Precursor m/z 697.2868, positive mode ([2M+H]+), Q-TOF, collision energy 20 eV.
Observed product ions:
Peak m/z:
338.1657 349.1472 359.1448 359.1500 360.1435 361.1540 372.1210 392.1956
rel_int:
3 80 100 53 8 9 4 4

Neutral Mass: 348.1398
Formula: C17H18F2N4O2
Fragments: 349.1472 C17H19F2N4O2+
